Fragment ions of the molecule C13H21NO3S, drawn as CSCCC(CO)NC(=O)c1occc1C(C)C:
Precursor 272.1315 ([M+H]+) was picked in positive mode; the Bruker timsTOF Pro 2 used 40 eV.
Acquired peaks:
70.0654(20)  77.0392(105)  79.0548(168)  81.0341(31)  81.0703(214)  90.0378(31)  91.0545(325)  93.0699(29)  95.0493(51)  101.0422(45)  107.0495(41)  109.0285(306)  109.0650(280)  119.0494(128)  134.0713(25)  137.0599(1000)
